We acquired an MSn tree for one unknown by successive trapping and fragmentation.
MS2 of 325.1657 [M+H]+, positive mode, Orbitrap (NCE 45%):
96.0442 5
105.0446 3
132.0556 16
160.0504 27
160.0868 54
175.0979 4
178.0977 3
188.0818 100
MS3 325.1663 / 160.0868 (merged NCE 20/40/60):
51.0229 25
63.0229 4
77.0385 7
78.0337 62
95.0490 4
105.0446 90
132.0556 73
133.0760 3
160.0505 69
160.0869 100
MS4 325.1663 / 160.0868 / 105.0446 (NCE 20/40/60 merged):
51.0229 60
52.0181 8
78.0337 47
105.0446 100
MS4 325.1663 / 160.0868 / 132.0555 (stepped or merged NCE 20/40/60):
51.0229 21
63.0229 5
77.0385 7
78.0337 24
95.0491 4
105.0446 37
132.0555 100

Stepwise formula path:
C18H21N4O2+, minus C9H11NO2 gives C9H10N3+, minus C3H5N gives C6H5N2+
C18H21N4O2+, minus C9H11NO2 gives C9H10N3+, minus C2H4 gives C7H6N3+
- What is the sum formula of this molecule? C18H20N4O2
- What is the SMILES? CCOc1cccc(NC(=O)c2cc3cnn(CC)c3nc2C)c1
